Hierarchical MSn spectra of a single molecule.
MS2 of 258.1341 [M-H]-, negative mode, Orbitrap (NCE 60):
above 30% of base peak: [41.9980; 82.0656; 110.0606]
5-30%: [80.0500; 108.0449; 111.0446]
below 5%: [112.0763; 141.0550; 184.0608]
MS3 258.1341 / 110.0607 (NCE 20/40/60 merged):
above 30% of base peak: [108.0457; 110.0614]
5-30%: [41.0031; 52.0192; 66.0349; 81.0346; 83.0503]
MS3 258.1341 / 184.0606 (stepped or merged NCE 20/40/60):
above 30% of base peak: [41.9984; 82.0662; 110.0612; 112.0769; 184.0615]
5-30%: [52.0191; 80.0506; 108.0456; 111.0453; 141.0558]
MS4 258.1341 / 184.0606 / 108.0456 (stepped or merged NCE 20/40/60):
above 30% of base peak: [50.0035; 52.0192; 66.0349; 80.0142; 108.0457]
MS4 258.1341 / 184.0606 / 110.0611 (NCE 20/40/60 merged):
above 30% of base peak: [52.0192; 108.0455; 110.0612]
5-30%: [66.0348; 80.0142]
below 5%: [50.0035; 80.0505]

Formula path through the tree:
C12H20NO5-, minus C6H12O4 gives C6H8NO-
C12H20NO5-, minus C4H10O gives C8H10NO4-, minus C2H4O3 gives C6H6NO-
C12H20NO5-, minus C4H10O gives C8H10NO4-, minus C2H2O3 gives C6H8NO-
- So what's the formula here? C12H21NO5
- Annotation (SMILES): O1CCC(C(NC(=O)OC(C)(C)C)C(=O)O)CC1
